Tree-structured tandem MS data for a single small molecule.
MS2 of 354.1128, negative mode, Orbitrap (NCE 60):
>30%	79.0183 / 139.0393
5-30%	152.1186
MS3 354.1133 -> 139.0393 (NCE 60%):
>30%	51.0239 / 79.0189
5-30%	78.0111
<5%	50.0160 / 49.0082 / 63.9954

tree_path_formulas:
C15H20N3O5S- -(C8H13N3O2S)-> C7H7O3-
Fragmented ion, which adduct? [M-H]-
Proposed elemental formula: C15H21N3O5S
Structure, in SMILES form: N(c1cc(C(C)CCC)[nH]n1)S(=O)(=O)c1cc(C(=O)OC)oc1C
